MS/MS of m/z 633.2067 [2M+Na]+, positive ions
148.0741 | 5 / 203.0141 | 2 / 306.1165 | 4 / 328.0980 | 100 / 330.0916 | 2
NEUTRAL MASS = 305.1086
FORMULA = C16H19NO3S
FRAGMENTS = 328.0980 C16H19NNaO3S+, 148.0741 C7H11NNaO+
GROUPS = carboxylic acid; amide; thioether; benzene ring
SMILES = CC(CN(C(=O)C1CSc2ccccc21)C1CC1)C(=O)O
NAME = 3-[N-cyclopropyl-1-(2,3-dihydro-1-benzothiophen-3-yl)formamido]-2-methylpropanoic acid
INSTRUMENT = Bruker timsTOF Pro 2
COLLISION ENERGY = 20/40/60 eV combined
CCS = 230.2
